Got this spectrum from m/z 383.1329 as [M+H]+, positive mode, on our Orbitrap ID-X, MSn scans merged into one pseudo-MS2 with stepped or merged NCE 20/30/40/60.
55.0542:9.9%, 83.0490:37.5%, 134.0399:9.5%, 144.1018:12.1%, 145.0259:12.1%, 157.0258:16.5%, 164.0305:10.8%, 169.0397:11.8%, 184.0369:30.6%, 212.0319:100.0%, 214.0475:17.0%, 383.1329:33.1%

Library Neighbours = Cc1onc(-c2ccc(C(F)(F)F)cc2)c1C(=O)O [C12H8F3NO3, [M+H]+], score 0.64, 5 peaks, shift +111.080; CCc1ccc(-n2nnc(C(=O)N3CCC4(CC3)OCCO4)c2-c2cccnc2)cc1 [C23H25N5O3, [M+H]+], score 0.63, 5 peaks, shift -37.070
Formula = C17H17F3N4O3
Precursor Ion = C17H18F3N4O3+
Smiles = c1c(-n2cc(C(=O)N3CCOCC34CCOC4)nn2)cccc1C(F)(F)F
